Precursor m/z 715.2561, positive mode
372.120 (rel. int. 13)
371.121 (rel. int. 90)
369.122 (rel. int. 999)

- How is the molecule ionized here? [2M+Na]+
- Assigned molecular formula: C16H21F3N2OS
- Calculated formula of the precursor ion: C32H42F6N4NaO2S2+
- Instrument: Bruker timsTOF Pro 2
- Energy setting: 20/40/60 eV combined
- CCS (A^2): 255.9
